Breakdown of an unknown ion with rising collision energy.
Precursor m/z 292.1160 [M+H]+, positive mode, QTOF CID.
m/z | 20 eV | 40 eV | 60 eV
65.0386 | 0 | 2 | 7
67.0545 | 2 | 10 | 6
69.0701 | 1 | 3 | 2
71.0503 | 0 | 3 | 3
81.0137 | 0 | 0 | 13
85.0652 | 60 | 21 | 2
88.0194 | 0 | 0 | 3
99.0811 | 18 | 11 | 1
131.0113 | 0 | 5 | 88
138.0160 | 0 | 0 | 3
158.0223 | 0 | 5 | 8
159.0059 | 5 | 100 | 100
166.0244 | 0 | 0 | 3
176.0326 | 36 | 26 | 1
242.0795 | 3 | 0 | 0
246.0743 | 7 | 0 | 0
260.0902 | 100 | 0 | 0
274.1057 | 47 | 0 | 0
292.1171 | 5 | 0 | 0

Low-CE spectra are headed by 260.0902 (C12H13F3NO2+); high-CE spectra are headed by 159.0059 (C7H2F3O+).
Which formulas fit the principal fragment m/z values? 274.1057 C13H15F3NO2+; 260.0902 C12H13F3NO2+; 176.0326 C7H5F3NO+; 159.0059 C7H2F3O+; 131.0113 C6H2F3+; 99.0811 C6H11O+; 85.0652 C5H9O+
What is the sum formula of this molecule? C13H16F3NO3
Structure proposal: COCC(C)(CCO)NC(=O)c1cc(F)c(F)cc1F
